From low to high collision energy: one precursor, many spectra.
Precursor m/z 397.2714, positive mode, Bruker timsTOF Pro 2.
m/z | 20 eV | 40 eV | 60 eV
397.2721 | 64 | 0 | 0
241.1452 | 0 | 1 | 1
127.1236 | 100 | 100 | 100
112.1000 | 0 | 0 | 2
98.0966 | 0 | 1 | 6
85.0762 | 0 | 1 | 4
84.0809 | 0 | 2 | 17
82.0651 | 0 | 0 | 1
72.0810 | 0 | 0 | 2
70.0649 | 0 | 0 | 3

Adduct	[M+H]+
Fragments	127.1236 C7H15N2+, 84.0809 C5H10N+
Formula	C22H32N6O
Smiles	CC1(C)Cc2c(cnn2-c2ccncc2)CN(C(=O)C(C)(C)N2CCNCC2)C1
